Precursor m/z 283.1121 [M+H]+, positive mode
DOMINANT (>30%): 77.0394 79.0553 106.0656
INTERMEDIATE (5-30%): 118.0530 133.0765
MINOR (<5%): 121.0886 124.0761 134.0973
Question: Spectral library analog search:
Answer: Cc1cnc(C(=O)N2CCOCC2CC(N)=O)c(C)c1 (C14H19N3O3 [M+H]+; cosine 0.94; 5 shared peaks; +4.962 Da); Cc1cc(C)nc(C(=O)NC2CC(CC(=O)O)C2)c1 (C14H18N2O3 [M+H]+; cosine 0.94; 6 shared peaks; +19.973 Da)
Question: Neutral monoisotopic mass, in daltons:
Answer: 282.1038
Question: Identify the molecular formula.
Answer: C13H18N2O3S
Question: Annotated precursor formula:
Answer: C13H19N2O3S+
Question: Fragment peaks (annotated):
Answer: 133.0765 C8H9N2+, 118.0530 C7H6N2+, 106.0656 C7H8N+, 77.0394 C6H5+
Question: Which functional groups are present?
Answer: amide, sulfone, pyridine
Question: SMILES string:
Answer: C(C)c1ccnc(C(=O)NC2CCCS(=O)(=O)C2)c1
Question: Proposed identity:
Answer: N-(1,1-dioxo-1lambda6-thian-3-yl)-4-ethylpyridine-2-carboxamide
Question: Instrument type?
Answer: Bruker timsTOF Pro 2
Question: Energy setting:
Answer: 60 eV
Question: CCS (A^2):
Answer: 166.3
